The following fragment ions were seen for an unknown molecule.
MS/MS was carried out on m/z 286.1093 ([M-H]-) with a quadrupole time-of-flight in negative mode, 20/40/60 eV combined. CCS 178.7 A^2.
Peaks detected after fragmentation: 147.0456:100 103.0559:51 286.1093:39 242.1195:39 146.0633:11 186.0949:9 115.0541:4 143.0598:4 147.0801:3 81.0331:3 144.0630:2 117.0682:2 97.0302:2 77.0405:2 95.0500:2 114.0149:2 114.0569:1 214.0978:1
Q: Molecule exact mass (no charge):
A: 287.1158
Q: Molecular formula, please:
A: C16H17NO4
Q: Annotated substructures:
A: lactone; amide; benzene ring
Q: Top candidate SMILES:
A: O=C(CC1OC(=O)c2ccccc21)NC1COC2(CC2)C1
